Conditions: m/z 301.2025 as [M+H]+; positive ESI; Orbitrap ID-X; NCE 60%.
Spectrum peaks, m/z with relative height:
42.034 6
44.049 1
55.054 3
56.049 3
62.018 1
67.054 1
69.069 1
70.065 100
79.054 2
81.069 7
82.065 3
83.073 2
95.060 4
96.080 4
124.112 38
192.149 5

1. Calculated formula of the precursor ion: C17H25N4O+
2. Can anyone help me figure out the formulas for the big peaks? 124.112 C8H14N+, 81.069 C6H9+, 70.065 C4H8N+
3. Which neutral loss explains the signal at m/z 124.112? C9H11N3O
4. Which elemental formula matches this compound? C17H24N4O
5. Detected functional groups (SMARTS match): tertiary amine, pyridine, piperidine, pyrazole
6. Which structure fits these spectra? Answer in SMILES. O(CC1CCCN(CCn2cccn2)C1)c1cccc(C)n1
7. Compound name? 2-methyl-6-({1-[2-(1H-pyrazol-1-yl)ethyl]piperidin-3-yl}methoxy)pyridine
